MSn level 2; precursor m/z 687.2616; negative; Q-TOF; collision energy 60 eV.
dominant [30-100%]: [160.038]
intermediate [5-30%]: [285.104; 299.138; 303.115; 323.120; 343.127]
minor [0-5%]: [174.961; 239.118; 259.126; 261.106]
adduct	[2M-H]-
formula	C16H19F3N2O3
smiles	Cc1ncc(C(F)(F)F)cc1C(=O)N1CCCC(CC(=O)O)CC1
name	2-{1-[2-methyl-5-(trifluoromethyl)pyridine-3-carbonyl]azepan-4-yl}acetic acid
